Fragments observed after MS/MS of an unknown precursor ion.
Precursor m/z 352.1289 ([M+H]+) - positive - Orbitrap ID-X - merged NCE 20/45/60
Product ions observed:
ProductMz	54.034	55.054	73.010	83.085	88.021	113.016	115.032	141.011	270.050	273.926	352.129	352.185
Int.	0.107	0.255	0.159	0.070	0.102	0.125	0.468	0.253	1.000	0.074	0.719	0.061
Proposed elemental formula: C17H19F2N3OS
Functional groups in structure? amide; aniline nitrogen; benzene ring; thiazole; aryl fluoride
Enter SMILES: C1CCCCC1Nc1nc(C)c(C(=O)Nc2ccc(F)cc2F)s1
